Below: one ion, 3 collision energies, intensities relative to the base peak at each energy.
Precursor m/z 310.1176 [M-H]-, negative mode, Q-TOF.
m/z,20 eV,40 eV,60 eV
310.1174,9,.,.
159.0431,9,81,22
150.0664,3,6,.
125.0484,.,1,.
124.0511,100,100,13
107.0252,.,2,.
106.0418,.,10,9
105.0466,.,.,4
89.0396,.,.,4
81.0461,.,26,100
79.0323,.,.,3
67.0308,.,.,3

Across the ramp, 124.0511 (C5H6N3O-) is the base peak at the low end and 81.0461 (C4H5N2-) at the high end.
Which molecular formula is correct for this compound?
C15H16F3N3O
Name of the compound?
2-(1H-imidazol-2-yl)-N-{1-[4-(trifluoromethyl)phenyl]propan-2-yl}acetamide
Structure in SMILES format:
CC(Cc1ccc(C(F)(F)F)cc1)NC(=O)Cc1ncc[nH]1
